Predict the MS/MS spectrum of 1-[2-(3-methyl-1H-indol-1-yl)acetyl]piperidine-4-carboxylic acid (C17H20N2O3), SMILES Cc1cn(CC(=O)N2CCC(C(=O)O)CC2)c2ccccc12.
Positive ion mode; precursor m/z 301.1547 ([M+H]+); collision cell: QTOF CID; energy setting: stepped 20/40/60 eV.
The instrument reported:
```text
- 91.0551 [0.024]
- 115.0549 [0.057] [C9H7+]
- 127.0553 [0.026] [C10H7+]
- 128.0502 [0.037] [C9H6N+]
- 130.0660 [0.044] [C9H8N+]
- 143.0736 [0.088] [C10H9N+]
- 144.0815 [1.000] [C10H10N+]
- 301.1553 [0.248] [C17H21N2O3+]
```
